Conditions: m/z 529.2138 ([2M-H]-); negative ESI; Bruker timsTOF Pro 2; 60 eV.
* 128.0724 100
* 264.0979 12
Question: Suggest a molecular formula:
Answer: C14H16FNO3
Question: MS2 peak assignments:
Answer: 128.0724 C6H10NO2-
Question: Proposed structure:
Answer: O=C(O)C1CCCCN1C(=O)Cc1ccc(F)cc1
